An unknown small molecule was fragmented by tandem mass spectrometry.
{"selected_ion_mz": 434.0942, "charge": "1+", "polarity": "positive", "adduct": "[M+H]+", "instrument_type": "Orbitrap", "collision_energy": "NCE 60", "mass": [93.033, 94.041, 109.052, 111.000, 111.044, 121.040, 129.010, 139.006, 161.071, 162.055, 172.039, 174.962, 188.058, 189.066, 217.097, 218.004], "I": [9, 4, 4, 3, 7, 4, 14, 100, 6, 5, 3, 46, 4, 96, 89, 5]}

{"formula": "C20H20ClN3O4S", "smiles": "CCOc1ccc(-c2ccc(OCCNS(=O)(=O)c3ccccc3Cl)nn2)cc1"}
